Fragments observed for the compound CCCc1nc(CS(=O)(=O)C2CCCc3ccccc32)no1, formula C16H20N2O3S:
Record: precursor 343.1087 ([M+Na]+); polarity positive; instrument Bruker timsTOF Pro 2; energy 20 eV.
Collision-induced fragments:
30-100% at m/z 149.069.
5-30% at m/z 131.086 213.030 343.110.
0-5% at m/z 120.043 208.133 216.085.
CCS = 183.2
